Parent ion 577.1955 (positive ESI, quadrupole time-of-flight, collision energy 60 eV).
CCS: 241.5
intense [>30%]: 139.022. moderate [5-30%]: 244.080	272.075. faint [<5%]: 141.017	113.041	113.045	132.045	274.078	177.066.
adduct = [2M+H]+
formula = C15H16N2O2S
fragments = 272.075 C15H14NO2S+, 244.080 C14H14NOS+, 139.022 C7H7OS+, 113.041 C6H9S+
rdbe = 9
smiles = Cc1cc(C(=O)Nc2ccc(CC(N)=O)cc2)sc1C
